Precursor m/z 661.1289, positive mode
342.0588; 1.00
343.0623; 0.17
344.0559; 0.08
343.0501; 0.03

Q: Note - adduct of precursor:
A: [2M+Na]+
Q: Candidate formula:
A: C13H15F2NO4S
Q: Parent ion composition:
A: C26H30F4N2NaO8S2+
Q: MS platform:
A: Bruker timsTOF Pro 2
Q: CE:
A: 40 eV
Q: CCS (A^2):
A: 261.9
